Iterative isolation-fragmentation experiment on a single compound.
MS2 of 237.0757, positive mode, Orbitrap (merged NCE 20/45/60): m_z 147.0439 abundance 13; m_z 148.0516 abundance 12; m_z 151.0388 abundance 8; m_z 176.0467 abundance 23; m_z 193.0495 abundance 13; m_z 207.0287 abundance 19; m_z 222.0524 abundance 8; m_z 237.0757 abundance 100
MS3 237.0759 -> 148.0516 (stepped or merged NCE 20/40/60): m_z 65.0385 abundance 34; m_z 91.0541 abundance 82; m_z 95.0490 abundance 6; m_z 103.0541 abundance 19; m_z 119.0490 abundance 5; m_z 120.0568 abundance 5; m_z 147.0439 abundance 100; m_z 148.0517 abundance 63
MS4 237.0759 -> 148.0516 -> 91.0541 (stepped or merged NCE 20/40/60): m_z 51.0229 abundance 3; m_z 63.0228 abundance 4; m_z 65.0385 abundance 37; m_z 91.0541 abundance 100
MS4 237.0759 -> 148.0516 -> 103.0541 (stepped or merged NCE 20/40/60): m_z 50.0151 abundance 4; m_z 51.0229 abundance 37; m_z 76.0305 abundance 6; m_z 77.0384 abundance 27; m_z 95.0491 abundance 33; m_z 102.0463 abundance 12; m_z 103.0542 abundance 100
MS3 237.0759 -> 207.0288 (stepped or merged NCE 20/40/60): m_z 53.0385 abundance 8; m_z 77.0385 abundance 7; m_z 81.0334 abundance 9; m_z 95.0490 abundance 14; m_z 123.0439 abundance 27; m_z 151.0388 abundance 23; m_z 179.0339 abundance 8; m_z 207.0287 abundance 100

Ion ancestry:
C12H13O5+ -(C3H5O3)-> C9H8O2+ -(CHO2)-> C8H7+
C12H13O5+ -(C2H6)-> C10H7O5+
1. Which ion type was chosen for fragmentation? [M+H]+
2. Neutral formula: C12H12O5
3. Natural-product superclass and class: Shikimates and Phenylpropanoids / Coumarins / Simple coumarins
4. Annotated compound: Dimethylfraxetin
5. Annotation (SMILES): c1cc2cc(OC)c(OC)c(OC)c2oc1=O
